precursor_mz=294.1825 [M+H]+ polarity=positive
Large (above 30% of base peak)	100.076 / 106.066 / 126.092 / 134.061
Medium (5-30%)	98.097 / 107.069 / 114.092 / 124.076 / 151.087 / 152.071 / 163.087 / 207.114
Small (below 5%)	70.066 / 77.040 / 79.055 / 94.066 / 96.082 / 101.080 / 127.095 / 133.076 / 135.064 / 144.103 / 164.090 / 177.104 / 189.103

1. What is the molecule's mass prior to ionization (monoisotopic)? 293.1739
2. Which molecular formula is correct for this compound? C15H23N3O3
3. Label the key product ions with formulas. 163.087 C9H11N2O+; 134.061 C8H8NO+; 126.092 C7H12NO+; 106.066 C7H8N+; 100.076 C5H10NO+
4. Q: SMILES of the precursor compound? CCc1ccnc(C(=O)NCC(O)CN2CCOCC2)c1
5. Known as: 4-ethyl-N-[2-hydroxy-3-(morpholin-4-yl)propyl]pyridine-2-carboxamide
6. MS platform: Bruker timsTOF Pro 2
7. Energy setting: 40 eV
8. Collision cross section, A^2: 170.8
